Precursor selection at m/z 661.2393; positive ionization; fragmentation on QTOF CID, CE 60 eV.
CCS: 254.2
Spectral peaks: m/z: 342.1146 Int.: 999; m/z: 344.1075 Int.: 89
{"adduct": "[2M+Na]+", "formula": "C17H21NO3S", "fragments": "342.1146 C17H21NNaO3S+"}
